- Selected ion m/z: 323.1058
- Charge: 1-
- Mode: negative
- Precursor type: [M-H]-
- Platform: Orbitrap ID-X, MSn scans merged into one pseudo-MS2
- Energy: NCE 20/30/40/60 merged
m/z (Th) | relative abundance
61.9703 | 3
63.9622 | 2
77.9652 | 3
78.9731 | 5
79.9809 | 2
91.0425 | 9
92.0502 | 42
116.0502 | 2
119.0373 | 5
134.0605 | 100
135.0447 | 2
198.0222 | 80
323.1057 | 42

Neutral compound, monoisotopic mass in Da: 324.1144
Precursor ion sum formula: C15H19N2O4S-
Loss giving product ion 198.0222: C7H11NO
Which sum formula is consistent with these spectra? C15H20N2O4S
What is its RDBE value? 7
Functional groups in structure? ketone, sulfonamide, urea, benzene ring
Proper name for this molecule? acetohexamide
Putative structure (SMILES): CC(=O)c1ccc(S(=O)(=O)NC(=O)NC2CCCCC2)cc1
